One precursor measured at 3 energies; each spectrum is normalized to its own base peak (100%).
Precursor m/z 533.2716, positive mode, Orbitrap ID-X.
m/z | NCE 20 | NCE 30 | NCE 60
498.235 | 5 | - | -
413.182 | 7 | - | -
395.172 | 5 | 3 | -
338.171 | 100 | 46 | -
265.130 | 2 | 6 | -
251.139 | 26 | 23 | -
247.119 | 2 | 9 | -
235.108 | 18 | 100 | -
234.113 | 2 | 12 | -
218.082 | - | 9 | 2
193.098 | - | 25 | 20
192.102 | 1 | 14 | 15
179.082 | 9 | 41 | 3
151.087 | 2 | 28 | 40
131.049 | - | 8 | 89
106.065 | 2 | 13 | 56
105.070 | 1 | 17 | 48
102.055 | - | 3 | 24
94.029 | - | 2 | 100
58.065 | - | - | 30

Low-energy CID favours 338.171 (C16H24N3O5+), whereas high-energy CID favours 94.029 (C5H4NO+).
adduct	[M+NH4]+
fragments	338.171 C16H24N3O5+; 251.139 C13H19N2O3+; 235.108 C12H15N2O3+; 234.113 C13H16NO3+; 193.098 C10H13N2O2+; 192.102 C11H14NO2+; 179.082 C9H11N2O2+; 151.087 C8H11N2O+
formula	C25H33N5O7
name	Asterinin D
smiles	C(=O)(CC(NC(=O)C(CO)NC(=O)C(CC)NC(=O)c1ccc[nH]1)c1ccccc1)NC(CC)C(=O)O
reported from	Aster tataricus
